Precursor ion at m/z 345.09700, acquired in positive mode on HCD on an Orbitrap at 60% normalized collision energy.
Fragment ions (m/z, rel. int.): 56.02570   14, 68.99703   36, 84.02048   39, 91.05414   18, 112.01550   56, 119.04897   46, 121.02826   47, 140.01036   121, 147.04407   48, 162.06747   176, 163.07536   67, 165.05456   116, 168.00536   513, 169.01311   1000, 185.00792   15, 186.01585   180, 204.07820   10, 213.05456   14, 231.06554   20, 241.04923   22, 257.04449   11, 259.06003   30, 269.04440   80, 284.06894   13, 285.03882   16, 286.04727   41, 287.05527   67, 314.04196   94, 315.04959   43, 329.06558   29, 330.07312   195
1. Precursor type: [M+H]+
2. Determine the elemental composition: C18H16O7
3. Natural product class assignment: Shikimates and Phenylpropanoids / Flavonoids / Flavones
4. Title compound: Eupatilin
5. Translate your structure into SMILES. COc1ccc(-c2cc(=O)c3c(O)c(OC)c(O)cc3o2)cc1OC
